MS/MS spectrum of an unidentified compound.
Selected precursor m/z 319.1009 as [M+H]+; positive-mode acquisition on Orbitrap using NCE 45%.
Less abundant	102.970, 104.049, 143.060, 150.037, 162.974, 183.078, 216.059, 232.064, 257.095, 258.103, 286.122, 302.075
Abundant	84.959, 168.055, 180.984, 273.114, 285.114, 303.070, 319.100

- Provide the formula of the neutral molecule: C18H14N4S
- Functional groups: aniline nitrogen; nitrile; thioether; benzene ring; pyrimidine
- Propose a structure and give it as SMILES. n1c(-c2ccccc2)nc(Nc2ccccc2)c(C#N)c1SC
